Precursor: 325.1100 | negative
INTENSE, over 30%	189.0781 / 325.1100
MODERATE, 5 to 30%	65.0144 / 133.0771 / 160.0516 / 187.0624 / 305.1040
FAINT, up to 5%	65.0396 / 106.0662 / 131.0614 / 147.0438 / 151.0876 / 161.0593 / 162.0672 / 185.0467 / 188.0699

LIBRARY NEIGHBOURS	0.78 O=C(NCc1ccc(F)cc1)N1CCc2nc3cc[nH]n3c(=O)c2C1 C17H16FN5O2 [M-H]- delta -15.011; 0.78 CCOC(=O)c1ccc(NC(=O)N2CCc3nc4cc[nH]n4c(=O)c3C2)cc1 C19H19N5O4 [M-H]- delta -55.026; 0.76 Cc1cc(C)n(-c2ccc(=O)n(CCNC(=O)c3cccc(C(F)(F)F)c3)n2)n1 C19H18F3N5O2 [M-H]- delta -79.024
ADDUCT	[M-H]-
NEUTRAL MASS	326.1179
CANDIDATE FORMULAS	C9H19FN6O4S (+0.1 ppm), C17H15FN4O2 (-1.9 ppm), C12H15F5N4O (+2.1 ppm), C14H21F3O3S (+2.8 ppm), C12H24ClN2O4P (+3.2 ppm); 31 CHNOPSFCl formulas within 5 ppm
FORMULA	C17H15FN4O2
FRAGMENTS	305.1040 C17H13N4O2-, 189.0781 C9H9N4O-, 187.0624 C9H7N4O-, 160.0516 C8H6N3O-
SMILES	O=C(Cc1ccccc1F)N1CCc2c(nc3cc[nH]n3c2=O)C1
INSTRUMENT	Orbitrap ID-X, MSn scans merged into one pseudo-MS2
COLLISION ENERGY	stepped or merged NCE 20/40/45/60
